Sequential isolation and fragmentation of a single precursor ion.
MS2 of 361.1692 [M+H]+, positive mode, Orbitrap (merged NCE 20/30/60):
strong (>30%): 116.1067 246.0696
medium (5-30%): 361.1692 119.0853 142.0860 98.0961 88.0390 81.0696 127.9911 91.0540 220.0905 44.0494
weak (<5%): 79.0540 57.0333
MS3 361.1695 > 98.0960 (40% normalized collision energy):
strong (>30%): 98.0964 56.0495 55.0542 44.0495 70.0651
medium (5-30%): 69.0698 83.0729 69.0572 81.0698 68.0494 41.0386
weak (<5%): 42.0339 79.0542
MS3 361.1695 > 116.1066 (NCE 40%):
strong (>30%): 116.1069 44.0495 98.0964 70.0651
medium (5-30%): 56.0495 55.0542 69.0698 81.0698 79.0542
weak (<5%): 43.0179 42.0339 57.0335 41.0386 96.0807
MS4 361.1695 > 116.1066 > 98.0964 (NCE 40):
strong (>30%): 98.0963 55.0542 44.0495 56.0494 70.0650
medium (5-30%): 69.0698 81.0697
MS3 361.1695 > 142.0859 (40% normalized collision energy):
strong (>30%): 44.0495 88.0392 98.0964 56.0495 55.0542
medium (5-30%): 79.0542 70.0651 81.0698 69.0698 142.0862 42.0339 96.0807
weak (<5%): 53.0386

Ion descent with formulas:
C18H25N4O2S+ -(C12H13N3O2S)-> C6H12N+
C18H25N4O2S+ -(C12H11N3OS)-> C6H14NO+ -(H2O)-> C6H12N+
C18H25N4O2S+ -(C11H13N3S)-> C7H12NO2+
Formula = C18H24N4O2S
Smiles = CC(C)(c1ccccc1)c1nnc(NC(=O)N2CCCC(CO)C2)s1
